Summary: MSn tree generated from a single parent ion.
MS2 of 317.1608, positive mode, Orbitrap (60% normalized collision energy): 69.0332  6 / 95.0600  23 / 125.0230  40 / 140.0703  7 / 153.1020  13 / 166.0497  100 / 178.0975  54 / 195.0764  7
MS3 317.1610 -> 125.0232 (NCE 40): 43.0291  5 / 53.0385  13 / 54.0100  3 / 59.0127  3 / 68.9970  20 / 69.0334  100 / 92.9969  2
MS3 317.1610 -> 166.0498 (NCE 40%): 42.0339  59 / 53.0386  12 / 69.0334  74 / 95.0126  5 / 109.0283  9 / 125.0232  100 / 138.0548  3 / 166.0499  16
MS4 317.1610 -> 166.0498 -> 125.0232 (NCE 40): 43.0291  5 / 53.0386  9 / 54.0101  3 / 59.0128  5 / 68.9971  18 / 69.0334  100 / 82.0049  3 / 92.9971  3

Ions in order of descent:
C16H21N4O3+ -(C8H13N3)-> C8H8NO3+ -(C2H3N)-> C6H5O3+
- Ion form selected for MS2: [M+H]+
- Formula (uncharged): C16H20N4O3
- In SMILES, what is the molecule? COc1cc(=O)n(C)cc1C(=O)N1CC(Cn2cc(C)cn2)C1
